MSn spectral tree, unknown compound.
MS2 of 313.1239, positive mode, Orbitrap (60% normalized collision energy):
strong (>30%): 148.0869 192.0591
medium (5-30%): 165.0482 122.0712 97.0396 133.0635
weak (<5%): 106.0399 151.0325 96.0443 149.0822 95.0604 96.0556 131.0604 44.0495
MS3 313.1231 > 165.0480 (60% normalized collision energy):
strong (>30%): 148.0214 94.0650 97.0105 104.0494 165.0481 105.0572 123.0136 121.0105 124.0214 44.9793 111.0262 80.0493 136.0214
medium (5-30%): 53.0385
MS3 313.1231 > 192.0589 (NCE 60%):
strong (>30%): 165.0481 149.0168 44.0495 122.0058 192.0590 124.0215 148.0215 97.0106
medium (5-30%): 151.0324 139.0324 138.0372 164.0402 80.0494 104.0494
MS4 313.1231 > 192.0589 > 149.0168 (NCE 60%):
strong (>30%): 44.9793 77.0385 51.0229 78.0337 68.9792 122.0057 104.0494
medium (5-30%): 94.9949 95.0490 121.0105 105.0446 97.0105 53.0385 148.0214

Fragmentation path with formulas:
C15H17N6S+ -(C6H7N3)-> C9H10N3S+ -(C2H5N)-> C7H5N2S+
adduct	[M+H]+
formula	C15H16N6S
smiles	Cc1csc2c(N3CCN(c4ncccn4)CC3)ncnc12
